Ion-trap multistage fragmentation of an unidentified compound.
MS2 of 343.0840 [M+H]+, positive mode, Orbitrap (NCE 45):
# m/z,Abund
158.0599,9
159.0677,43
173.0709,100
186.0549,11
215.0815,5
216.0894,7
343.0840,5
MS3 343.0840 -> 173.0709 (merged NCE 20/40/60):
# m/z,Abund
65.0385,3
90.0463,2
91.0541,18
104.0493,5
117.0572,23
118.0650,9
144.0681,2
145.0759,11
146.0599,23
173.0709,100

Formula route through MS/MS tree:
C18H16ClN2O3+ -(C8H7ClO2)-> C10H9N2O+
Q: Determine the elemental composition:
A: C18H15ClN2O3
Q: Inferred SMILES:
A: O=C(COc1ccc(Cl)cc1)NCc1cncc(-c2ccco2)c1
